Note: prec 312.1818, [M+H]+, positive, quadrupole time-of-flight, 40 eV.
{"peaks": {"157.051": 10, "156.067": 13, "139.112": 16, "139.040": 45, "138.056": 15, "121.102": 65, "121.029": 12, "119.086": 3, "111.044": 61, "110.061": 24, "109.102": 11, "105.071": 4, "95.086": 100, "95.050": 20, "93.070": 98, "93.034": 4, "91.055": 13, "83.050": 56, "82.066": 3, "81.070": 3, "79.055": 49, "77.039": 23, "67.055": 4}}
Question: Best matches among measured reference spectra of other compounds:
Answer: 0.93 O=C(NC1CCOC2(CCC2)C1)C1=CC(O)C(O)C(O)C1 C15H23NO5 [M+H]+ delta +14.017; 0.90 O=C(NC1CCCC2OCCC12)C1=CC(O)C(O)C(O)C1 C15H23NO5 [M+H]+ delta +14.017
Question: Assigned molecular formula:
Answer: C16H25NO5
Question: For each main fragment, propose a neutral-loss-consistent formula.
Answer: 121.102 C9H13+; 95.086 C7H11+; 93.070 C7H9+
Question: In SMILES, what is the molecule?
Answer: O=C(NC1CCOC2(CCCC2)C1)C1=CC(O)C(O)C(O)C1
